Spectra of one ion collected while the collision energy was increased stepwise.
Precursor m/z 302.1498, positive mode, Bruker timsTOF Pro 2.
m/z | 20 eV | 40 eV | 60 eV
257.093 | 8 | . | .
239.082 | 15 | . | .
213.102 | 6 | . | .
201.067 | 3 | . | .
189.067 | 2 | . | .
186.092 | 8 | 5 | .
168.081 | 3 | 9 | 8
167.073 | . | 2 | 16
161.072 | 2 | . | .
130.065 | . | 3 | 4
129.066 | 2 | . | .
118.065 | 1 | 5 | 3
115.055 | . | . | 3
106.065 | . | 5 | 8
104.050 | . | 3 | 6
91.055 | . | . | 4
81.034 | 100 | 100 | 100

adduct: [M+H]+
formula: C16H19N3O3
smiles: c1(N(CC(=O)NC(=O)NCC)Cc2ccco2)ccccc1
